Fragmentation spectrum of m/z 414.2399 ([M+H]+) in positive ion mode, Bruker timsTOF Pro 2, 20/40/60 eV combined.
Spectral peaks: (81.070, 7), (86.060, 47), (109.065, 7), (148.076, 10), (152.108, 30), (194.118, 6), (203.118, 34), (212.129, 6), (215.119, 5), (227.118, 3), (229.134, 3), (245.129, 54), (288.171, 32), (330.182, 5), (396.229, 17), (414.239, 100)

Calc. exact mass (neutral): 413.2315. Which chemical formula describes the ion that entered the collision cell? C23H32N3O4+. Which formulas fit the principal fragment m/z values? 245.129 C14H17N2O2+, 203.118 C12H15N2O+, 86.060 C4H8NO+. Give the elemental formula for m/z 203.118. C12H15N2O+. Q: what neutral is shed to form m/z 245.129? C9H15NO2. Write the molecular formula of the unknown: C23H31N3O4. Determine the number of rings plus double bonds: 10. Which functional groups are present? amide, alcohol, methoxy, benzene ring, morpholine, pyrazole. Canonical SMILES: C(=O)(CC1(O)CCCC1)N1CCOCC1c1c(C)nn(-c2cccc(OC)c2)c1C.
